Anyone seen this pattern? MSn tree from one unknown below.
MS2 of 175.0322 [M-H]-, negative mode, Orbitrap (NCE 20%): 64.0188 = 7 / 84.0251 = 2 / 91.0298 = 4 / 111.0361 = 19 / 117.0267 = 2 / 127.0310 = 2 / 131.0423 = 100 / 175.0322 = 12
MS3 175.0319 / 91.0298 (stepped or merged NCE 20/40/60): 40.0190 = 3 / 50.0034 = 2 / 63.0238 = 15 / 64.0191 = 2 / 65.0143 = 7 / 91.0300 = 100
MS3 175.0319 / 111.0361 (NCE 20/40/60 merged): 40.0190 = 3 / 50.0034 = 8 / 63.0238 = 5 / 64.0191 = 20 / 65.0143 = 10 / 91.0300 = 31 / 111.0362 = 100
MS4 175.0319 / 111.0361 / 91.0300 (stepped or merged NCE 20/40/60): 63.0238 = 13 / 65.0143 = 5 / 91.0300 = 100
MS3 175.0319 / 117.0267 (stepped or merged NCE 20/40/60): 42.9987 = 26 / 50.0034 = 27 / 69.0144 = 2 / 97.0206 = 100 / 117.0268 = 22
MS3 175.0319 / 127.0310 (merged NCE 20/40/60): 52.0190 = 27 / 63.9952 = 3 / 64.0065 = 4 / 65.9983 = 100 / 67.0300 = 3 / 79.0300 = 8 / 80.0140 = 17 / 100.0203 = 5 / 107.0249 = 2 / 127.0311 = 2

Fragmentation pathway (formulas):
C6H5F2N2O2-, minus CH2F2O2 gives C5H3N2-
C6H5F2N2O2-, minus CHFO2 gives C5H4FN2-, minus FH gives C5H3N2-
C6H5F2N2O2-, minus C2H2O2 gives C4H3F2N2-
C6H5F2N2O2-, minus CHFO gives C5H4FN2O-
- Neutral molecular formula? C6H6F2N2O2
- SMILES: Cn1ncc(C(=O)O)c1C(F)F
- Which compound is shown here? 5-(difluoromethyl)-1-methyl-1H-pyrazole-4-carboxylic acid
